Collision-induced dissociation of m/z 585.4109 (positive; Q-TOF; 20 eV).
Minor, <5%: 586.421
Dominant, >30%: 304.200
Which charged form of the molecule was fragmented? [2M+Na]+
Write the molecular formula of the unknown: C15H27N3O2
Annotate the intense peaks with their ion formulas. 304.200 C15H27N3NaO2+
